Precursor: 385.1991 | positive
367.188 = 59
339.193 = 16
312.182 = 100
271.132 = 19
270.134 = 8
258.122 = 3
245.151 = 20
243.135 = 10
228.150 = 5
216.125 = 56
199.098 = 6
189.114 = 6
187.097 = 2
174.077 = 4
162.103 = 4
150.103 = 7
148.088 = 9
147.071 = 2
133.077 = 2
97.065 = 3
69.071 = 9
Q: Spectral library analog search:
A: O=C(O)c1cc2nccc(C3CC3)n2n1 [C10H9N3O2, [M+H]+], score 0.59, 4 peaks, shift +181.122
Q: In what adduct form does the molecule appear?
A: [M+H]+
Q: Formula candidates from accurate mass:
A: C19H24N6O3 (+2.2 ppm), C24H26F2O2 (+4.5 ppm), C20H33O3PS (+7.9 ppm), C13H29FN6O4S (-9.6 ppm); 75 CHNOPSFCl formulas within 10 ppm
Q: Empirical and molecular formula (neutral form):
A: C19H24N6O3
Q: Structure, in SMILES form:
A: O=C(O)c1cnc(N2CCCC(c3n[nH]cc3NC(=O)C3CCCC3)C2)cn1
Q: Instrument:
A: Bruker timsTOF Pro 2
Q: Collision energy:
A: 40 eV
Q: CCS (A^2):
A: 192.3
